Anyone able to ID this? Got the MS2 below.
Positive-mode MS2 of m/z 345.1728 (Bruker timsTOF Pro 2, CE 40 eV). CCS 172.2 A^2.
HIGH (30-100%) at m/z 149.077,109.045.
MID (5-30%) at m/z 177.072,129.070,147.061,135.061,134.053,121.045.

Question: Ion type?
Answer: [M+H]+
Question: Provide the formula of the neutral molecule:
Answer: C18H21FN4O2
Question: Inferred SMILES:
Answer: O=C(N1CCCC(c2nc(=O)[nH][nH]2)C1)C1(Cc2ccccc2F)CC1
